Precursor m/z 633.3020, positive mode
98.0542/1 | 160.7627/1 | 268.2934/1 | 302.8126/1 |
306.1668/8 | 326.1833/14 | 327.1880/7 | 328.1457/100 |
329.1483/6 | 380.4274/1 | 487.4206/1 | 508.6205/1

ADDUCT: [2M+Na]+
FORMULA: C16H23N3OS
INSTRUMENT: Bruker timsTOF Pro 2
COLLISION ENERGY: 40 eV
CCS: 246.5
